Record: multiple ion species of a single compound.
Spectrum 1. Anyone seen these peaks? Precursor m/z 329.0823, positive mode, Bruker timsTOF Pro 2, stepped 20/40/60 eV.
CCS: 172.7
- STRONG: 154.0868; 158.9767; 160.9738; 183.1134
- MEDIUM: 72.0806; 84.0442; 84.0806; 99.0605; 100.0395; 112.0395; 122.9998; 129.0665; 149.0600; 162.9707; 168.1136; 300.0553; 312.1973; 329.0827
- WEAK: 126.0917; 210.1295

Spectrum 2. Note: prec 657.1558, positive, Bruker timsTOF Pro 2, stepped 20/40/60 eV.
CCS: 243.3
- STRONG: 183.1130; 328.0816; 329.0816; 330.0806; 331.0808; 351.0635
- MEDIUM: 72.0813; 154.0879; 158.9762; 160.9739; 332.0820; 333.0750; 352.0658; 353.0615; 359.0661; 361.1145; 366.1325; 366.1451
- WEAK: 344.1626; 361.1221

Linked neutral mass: 328.0750 from 329.0823 as [M+H]+; 328.0743 from 657.1558 as [2M+H]+
Give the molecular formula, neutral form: C15H18Cl2N2O2. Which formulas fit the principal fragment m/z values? from the [2M+H]+ precursor, 329.0816 C15H19Cl2N2O2+, 183.1130 C9H15N2O2+, 154.0879 C8H12NO2+, 72.0813 C4H10N+. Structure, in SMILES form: CC(C)(CNC(=O)C1CNC(=O)C1)c1c(Cl)cccc1Cl.
